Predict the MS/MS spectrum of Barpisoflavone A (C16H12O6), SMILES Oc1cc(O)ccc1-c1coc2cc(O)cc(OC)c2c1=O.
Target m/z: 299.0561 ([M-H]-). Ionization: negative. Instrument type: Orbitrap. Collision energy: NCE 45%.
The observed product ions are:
97.0294   12%
147.0086   15% "C8H3O3-"
149.0243   15% "C8H5O3-"
175.0397   65% "C10H7O3-"
177.0190   18% "C9H5O4-"
198.0316   15%
199.0394   100%
211.0394   12%
212.0471   54%
223.0392   19% "C14H7O3-"
239.0340   35% "C14H7O4-"
240.0417   40% "C14H8O4-"
255.0650   18% "C15H11O4-"
256.0364   22% "C14H8O5-"
283.0232   38% "C15H7O6-"
284.0310   15% "C15H8O6-"
